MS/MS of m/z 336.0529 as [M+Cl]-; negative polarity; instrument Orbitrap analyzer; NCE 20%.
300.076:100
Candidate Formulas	C13H11F4N3O (-1.1 ppm), C10H15N5O4S (-3.2 ppm), C10H12F5N3O2 (-4.9 ppm); 25 CHNOPSFCl formulas within 5 ppm
Formula	C13H11F4N3O
Precursor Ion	C13H11ClF4N3O-
Neutral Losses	ClH (hydrogen chloride) to 300.076
Groups	aniline nitrogen; benzene ring; pyrimidine
Smiles	Cc1nc(Nc2ccc(OC(F)F)cc2)cc(C(F)F)n1
